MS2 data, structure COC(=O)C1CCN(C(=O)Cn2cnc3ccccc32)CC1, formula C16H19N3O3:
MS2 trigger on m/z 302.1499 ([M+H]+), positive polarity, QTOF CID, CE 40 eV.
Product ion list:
80.050:3 81.034:5 82.066:94 96.081:4 113.061:42 124.076:3 131.061:23 142.087:25 156.103:100 159.056:11 184.098:3 302.151:24
Ion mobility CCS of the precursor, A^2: 171.8
